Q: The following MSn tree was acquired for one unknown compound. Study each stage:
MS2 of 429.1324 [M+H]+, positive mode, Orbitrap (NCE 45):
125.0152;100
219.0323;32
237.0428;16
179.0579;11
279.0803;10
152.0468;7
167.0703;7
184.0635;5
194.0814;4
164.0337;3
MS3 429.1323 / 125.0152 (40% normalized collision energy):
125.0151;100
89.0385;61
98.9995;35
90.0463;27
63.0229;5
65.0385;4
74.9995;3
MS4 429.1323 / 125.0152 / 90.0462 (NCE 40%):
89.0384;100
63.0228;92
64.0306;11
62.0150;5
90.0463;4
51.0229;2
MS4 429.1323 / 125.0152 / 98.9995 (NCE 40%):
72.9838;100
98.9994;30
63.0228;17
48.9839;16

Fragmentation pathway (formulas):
C21H22ClN4O4+, minus C14H16N4O4 gives C7H6Cl+, minus Cl gives C7H6+
C21H22ClN4O4+, minus C14H16N4O4 gives C7H6Cl+, minus C2H2 gives C5H4Cl+
Formula: C21H21ClN4O4
In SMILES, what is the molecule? COc1ccc(C=NNC(=O)c2ccn(Cc3ccc(Cl)cc3)n2)c(OC)c1OC
